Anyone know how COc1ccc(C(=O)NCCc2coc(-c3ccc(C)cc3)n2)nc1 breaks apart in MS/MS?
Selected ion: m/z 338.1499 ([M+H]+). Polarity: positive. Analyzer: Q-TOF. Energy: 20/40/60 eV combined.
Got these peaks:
69.0337 <6.9%> 91.0545 <4.6%> 93.0210 <3.5%> 105.0702 <2.8%> 108.0448 <24.9%> 118.0656 <43.6%> 119.0494 <3.5%> 131.0861 <2.2%> 136.0400 <8.7%> 153.0661 <3.6%> 158.0971 <9.9%> 174.0918 <2.6%> 186.0920 <100.0%> 320.1394 <3.8%> 338.1500 <26.3%>
Collision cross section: 181.0
